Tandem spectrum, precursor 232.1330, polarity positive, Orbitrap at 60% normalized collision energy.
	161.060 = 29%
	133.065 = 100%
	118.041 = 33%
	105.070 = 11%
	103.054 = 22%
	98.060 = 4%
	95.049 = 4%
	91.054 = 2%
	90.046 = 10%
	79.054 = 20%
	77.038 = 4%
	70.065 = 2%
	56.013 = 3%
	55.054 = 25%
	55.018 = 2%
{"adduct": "[M+H]+", "neutral_mass": "231.1259", "formula": "C14H17NO2", "fragments": "161.060 C10H9O2+, 133.065 C9H9O+, 118.041 C8H6O+, 103.054 C8H7+, 55.054 C4H7+", "neutral_losses": "C4H9N (pyrrolidine) to 161.060", "rdbe": "7", "np_class": "Alkaloids > Lysine alkaloids > Piperidine alkaloids", "groups": "amide; methoxy; benzene ring; pyrrolidine", "smiles": "COc1ccc(C=CC(=O)N2CCCC2)cc1", "name": "Piperlotine A", "reported_from": "Piper sarmentosum, Piper lolot"}
